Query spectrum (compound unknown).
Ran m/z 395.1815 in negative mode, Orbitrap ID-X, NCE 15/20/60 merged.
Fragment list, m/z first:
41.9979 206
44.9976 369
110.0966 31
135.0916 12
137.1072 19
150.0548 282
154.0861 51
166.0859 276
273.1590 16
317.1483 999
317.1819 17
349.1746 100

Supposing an [M+HCOO]- ion, M works out to 395.1815 - 44.9982 = 350.1833 Da.
Of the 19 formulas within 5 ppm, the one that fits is C18H26N2O5 (-2.5 ppm, RDBE 7).
Top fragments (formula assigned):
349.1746 C18H25N2O5-, loss of formic acid from the adduct (CH2O2)
166.0859 C9H12NO2-, loss of C10H15NO5
150.0548 C8H8NO2-, loss of C11H19NO5
44.9976 CHO2-, loss of C18H26N2O5
41.9979 CNO-, loss of C18H27NO6; cyanate
The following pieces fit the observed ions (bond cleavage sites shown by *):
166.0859 *CNC(=O)c1cccc(OC)c1
150.0548 *NC(=O)c1cccc(OC)c1
This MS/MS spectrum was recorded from O(C)c1cccc(C(=O)NCCC(=O)NC(CC(C)C)C(=O)OC)c1, which has the formula C18H26N2O5.
Stereoisomers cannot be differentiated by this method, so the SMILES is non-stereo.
